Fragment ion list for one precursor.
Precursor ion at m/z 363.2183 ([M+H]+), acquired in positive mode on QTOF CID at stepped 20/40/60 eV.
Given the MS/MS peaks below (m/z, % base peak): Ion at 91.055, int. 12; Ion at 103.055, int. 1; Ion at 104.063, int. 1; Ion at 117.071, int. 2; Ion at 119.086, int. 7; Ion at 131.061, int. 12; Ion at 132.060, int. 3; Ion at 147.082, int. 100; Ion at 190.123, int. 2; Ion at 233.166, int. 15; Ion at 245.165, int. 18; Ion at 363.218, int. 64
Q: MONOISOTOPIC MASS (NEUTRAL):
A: 362.2107
Q: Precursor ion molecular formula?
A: C22H27N4O+
Q: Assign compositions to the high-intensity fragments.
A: 245.165 C15H21N2O+; 233.166 C14H21N2O+; 147.082 C10H11O+
Q: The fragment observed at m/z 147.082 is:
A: C10H11O+
Q: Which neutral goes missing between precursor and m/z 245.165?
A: C7H6N2
Q: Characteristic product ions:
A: 91.055 = benzyl/tropylium
Q: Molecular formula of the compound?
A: C22H26N4O
Q: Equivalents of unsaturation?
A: 12
Q: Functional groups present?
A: amide; tertiary amine; benzene ring; piperazine; imidazole
Q: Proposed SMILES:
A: CC(C)c1ccc(C(=O)N2CCN(Cc3nc4ccccc4[nH]3)CC2)cc1
